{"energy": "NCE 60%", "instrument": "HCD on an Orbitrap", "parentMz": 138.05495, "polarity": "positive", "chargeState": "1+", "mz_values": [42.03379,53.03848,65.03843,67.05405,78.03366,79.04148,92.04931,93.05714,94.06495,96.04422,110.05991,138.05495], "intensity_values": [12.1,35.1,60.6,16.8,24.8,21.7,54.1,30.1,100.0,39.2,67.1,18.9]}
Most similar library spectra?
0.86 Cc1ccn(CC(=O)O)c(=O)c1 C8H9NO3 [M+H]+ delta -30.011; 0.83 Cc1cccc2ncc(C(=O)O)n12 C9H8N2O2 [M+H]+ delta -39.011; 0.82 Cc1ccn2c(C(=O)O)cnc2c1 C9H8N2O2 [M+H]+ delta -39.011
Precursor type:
[M]+
What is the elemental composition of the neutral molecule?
C7H8NO2+
Formula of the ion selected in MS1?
C7H8NO2+
What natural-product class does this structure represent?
Alkaloids / Nicotinic acid alkaloids
Structural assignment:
O=C(O)c1ccc[n+](C)c1
Title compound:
Trigonelline
From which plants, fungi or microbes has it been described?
Coffea arabica, Schumanniophyton magnificum, Pisum sativum, Trigonella foenum-graecum and 33 more
